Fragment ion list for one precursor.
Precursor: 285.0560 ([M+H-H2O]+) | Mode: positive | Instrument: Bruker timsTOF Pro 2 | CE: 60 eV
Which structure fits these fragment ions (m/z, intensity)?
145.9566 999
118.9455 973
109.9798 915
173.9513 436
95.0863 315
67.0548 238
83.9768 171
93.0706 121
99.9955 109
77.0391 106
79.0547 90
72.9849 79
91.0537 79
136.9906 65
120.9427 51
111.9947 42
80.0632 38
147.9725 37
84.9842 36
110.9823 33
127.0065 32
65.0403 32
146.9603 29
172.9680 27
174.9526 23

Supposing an [M+H-H2O]+ ion, M works out to 285.0560 + 17.0033 = 302.0593 Da.
10 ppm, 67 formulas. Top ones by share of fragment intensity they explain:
C7H13F2N4O5P +0.4 ppm, 77%
C13H16Cl2N2O2 +1.3 ppm, 97%
C12H16ClN2O3P +1.9 ppm, 97%
C11H12ClFN4O3 +3.6 ppm, 70%
C10H12FN4O4P +4.2 ppm, 70%
Fragment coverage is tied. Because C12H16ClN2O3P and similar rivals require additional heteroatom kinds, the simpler C13H16Cl2N2O2 is chosen (+1.3 ppm; RDBE 6).
Peak-by-peak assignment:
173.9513 C6H2Cl2NO+, loss of C7H13N
145.9566 C5H2Cl2N+, loss of C8H13NO
109.9798 C5HClN+, loss of C8H14ClNO
95.0863 C7H11+, loss of C6H4Cl2N2O
67.0548 C5H7+, loss of C8H8Cl2N2O
What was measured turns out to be O=C(NCC1(O)CCCCC1)c1c(Cl)cncc1Cl, i.e. C13H16Cl2N2O2.
